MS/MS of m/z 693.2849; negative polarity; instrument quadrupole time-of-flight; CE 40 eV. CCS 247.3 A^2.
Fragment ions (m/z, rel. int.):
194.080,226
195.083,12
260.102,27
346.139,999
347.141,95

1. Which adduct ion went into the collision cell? [2M-H]-
2. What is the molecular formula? C15H20F3N3O3
3. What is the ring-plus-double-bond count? 6
4. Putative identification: 2-methyl-2-{3-[3-(trifluoromethyl)cyclohexaneamido]-1H-pyrazol-1-yl}propanoic acid
5. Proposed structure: CC(C)(C(=O)O)n1ccc(NC(=O)C2CCCC(C(F)(F)F)C2)n1
